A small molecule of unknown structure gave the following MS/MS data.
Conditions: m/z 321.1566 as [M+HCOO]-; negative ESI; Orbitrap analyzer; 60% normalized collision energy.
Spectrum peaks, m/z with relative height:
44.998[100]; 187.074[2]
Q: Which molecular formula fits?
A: C14H20N4O2
Q: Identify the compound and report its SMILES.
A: O=C(Nc1cnn(CC2CC2)c1)N1CC(O)C2(CC2)C1
